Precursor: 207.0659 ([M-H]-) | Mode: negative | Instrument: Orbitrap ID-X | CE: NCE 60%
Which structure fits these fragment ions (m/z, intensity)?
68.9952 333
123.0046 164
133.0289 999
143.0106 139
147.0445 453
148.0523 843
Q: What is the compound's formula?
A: C11H12O4
Q: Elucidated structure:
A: COc1cccc2c1OCC(C(=O)O)C2
Q: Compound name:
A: 8-Methoxy-chroman-3-carboxylic acid
